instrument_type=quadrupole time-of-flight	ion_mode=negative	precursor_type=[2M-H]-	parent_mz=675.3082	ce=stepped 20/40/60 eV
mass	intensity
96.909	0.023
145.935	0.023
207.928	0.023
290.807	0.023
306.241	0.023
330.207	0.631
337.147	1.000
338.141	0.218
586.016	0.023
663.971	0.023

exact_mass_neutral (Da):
338.1590
Candidate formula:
C15H22N4O5
